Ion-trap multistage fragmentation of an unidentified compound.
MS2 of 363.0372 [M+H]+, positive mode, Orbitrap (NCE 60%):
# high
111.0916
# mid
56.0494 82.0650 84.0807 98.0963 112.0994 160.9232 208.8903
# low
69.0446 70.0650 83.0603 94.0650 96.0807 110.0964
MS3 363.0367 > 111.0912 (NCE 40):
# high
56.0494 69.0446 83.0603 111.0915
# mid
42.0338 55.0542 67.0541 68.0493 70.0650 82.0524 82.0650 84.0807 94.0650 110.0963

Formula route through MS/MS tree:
C13H20BrN2O3S+ -(C7H9BrO3S)-> C6H11N2+
Chemical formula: C13H19BrN2O3S. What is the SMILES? CC1CC(N2CCCC2)CN1S(=O)(=O)c1occc1Br.
